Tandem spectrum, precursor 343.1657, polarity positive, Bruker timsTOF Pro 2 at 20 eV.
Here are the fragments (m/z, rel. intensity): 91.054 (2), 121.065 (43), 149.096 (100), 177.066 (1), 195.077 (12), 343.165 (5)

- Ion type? [M+H]+
- Formula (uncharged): C19H22N2O4
- Assigned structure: O=C(c1ccc(C(=O)O)c(C)n1)N(C)C(C)Cc1ccccc1OC
